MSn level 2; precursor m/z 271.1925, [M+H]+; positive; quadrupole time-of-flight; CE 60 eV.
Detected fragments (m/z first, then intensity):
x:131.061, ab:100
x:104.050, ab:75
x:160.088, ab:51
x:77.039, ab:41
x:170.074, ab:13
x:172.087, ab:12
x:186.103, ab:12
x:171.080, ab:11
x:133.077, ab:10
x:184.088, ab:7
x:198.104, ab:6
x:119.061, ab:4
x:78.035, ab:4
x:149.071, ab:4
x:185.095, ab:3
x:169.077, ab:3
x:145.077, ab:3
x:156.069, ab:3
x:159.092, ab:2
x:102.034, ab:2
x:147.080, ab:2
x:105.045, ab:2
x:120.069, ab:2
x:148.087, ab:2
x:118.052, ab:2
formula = C16H22N4
smiles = Cc1cc(N2CCC(NC3CC3)CC2)c(C#N)c(C)n1
